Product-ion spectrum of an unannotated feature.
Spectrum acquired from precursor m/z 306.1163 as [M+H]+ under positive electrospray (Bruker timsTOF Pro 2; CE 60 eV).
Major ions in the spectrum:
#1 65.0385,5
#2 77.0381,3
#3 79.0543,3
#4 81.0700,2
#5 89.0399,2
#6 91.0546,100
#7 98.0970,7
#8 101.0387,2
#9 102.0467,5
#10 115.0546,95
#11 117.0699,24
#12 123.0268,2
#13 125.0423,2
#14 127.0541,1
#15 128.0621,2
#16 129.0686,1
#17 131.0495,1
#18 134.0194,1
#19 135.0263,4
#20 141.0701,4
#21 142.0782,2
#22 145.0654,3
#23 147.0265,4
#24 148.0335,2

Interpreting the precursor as [M+H]+ gives M = 306.1163 - 1.0073, i.e. 305.1090 Da.
38 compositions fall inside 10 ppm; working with C16H19NO3S (+1.5 ppm; RDBE 8).
How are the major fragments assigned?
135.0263 C8H7S+, loss of C8H13NO3
117.0699 C9H9+, loss of C7H11NO3S
115.0546 C9H7+, loss of C7H13NO3S
102.0467 C8H6+, loss of C8H14NO3S
98.0970 C6H12N+, loss of C10H8O3S
91.0546 C7H7+, loss of C9H13NO3S; benzyl/tropylium
65.0385 C5H5+, loss of C11H15NO3S
Cleaved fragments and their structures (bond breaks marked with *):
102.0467 *Cc1cc(C)ccc1*
98.0970 *N(CC=C)C1CC1
91.0546 *c1ccc(C)cc1*
We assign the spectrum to N-cyclopropyl-5-methyl-1,1-dioxo-N-(prop-2-en-1-yl)-2,3-dihydro-1lambda6-benzothiophene-2-carboxamide, formula C16H19NO3S, SMILES S1(=O)(=O)c2ccc(C)cc2CC1C(=O)N(CC=C)C1CC1.
